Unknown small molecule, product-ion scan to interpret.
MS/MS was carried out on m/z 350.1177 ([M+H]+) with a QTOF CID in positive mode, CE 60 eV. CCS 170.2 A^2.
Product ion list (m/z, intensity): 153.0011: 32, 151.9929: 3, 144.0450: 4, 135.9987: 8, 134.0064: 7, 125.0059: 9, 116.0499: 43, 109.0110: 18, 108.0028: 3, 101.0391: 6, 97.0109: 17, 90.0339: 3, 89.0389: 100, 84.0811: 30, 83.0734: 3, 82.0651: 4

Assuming [M+H]+, subtracting the adduct gives 350.1177 - 1.0073 = 349.1104 Da for the neutral.
Accurate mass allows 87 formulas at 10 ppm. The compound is C16H19N3O4S (+2.3 ppm, 9 rings plus double bonds).
Subformula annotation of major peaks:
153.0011 C7H5O2S+, loss of C9H15N3O2
144.0450 C9H6NO+, loss of C7H14N2O3S
134.0064 C7H4NS+, loss of C9H16N2O4
125.0059 C6H5OS+, loss of C10H15N3O3
116.0499 C8H6N+, loss of C8H14N2O4S
97.0109 C5H5S+, loss of C11H15N3O4
90.0339 C6H4N+, loss of C10H16N2O4S
84.0811 C5H10N+, loss of C11H10N2O4S; tetrahydropyridinium (piperidine type)
82.0651 C5H8N+, loss of C11H12N2O4S
Proposed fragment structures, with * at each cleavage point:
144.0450 *c1ccccc1-c1ccno1
84.0811 *C1CCCCN1*
82.0651 *C1CCCCN1*
Final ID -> CNC(=O)C1CCCCN1S(=O)(=O)c1ccccc1-c1ccno1 | C16H19N3O4S
